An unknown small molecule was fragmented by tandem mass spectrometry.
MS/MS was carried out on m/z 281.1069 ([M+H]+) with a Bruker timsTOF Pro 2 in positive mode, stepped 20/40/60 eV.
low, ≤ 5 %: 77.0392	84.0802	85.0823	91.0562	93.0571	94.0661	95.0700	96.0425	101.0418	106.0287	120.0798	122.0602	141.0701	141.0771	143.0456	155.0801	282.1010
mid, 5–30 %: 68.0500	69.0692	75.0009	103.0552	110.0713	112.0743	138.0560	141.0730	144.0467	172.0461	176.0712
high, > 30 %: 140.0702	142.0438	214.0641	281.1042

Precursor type [M+H]+; M(neutral) = 281.1069 - 1.0073 = 280.0996 Da.
Of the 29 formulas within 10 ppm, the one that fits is C12H16N4O2S (+0.8 ppm, RDBE 7).
My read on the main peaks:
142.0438 C5H8N3S+, loss of C7H9NO2
140.0702 C7H10NO2+, loss of C5H7N3S
138.0560 C7H8NO2+, loss of C5H9N3S
122.0602 C7H8NO+, loss of C5H9N3OS
112.0743 C6H10NO+, loss of C6H7N3OS
106.0287 C6H4NO+, loss of C6H13N3OS
84.0802 C5H10N+, loss of C7H7N3O2S; tetrahydropyridinium (piperidine type)
69.0692 C5H9+, loss of C7H8N4O2S
68.0500 C4H6N+, loss of C8H11N3O2S
Fragments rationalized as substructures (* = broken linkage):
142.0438 *Nc1nc(C2CC2)ns1
140.0702 *C(=O)C1CC(=O)NC(C)C1
138.0560 *C(=O)C1CC(=O)NC(C)C1
112.0743 *C1CC(=O)NC(C)C1
ID: CC1CC(C(=O)Nc2nc(C3CC3)ns2)CC(=O)N1  FORMULA: C12H16N4O2S
